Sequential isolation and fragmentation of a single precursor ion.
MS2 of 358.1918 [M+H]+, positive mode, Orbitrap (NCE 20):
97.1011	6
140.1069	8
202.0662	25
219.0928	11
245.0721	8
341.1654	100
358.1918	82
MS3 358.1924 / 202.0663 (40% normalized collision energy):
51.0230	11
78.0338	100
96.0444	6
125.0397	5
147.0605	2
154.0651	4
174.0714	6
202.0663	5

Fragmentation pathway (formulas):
C20H25FN3O2+, minus C8H16N2O gives C12H9FNO+
Question: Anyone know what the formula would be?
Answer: C20H24FN3O2
Question: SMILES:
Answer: CC1(N)CCCCC1C(=O)NCc1ccc(Oc2cccnc2)c(F)c1
